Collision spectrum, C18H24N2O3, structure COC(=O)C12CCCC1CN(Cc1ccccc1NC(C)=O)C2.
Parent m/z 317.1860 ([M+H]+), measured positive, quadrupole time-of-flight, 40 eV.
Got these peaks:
strong (>30%): 148.0768 [C9H10NO+] 106.0660 [C7H8N+]
medium (5-30%): 170.1181 [C9H16NO2+] 138.0920 [C8H12NO+] 130.0659 [C9H8N+] 110.0974 [C7H12N+]
